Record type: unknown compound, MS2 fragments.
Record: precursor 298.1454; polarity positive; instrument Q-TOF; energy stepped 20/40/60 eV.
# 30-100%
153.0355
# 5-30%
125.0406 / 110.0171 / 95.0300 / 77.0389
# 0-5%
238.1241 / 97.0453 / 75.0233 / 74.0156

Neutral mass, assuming [M+H]+: 298.1454 - 1.0073 = 297.1381 Da.
Taking C15H20FNO4 from the 26 candidates at 10 ppm (+1.6 ppm error, RDBE 6).
Interpreting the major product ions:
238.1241 C13H17FNO2+, loss of C2H4O2
153.0355 C8H6FO2+, loss of C7H15NO2
125.0406 C7H6FO+, loss of C8H15NO3
110.0171 C6H3FO+, loss of C9H18NO3
95.0300 C6H4F+, loss of C9H17NO4
77.0389 C6H5+, loss of C9H16FNO4; phenyl
Suggested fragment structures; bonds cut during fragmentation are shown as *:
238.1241 *C(CC(C)C)NC(=O)c1ccc(OC)c(F)c1
153.0355 *C(=O)c1ccc(OC)c(F)c1
125.0406 *c1ccc(OC)c(F)c1
110.0171 *Oc1ccc(*)cc1F
Confirmed: COC(=O)C(CC(C)C)NC(=O)c1ccc(OC)c(F)c1 (C15H20FNO4).
Isomers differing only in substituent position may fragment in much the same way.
